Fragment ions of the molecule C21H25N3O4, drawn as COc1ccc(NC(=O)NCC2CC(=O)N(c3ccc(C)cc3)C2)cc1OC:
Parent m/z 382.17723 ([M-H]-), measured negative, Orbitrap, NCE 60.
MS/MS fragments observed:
41.99800 95 CNO-
122.02407 999 C6H4NO2-
137.04742 647 C7H7NO2-
146.09668 30 C10H12N-
